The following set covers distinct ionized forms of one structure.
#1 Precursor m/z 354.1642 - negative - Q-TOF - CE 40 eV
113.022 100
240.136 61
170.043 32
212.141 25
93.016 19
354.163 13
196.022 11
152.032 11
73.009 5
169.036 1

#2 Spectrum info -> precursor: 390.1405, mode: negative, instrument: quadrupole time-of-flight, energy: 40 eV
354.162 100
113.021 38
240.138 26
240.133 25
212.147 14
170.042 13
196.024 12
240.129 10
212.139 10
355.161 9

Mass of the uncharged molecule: 355.1715 from 354.1642 as [M-H]-; 355.1711 from 390.1405 as [M+Cl]-.
FORMULA	C17H23F2N3O3
FRAGMENTS	from the [M+Cl]- precursor, 354.162 C17H22F2N3O3-, 212.139 C10H18N3O2-, 196.024 C9H4F2NO2-, 170.042 C8H6F2NO-, 113.021 C6H3F2-
SMILES	CN(C)C1(CNC(=O)CNC(=O)c2cc(F)cc(F)c2)CCOCC1
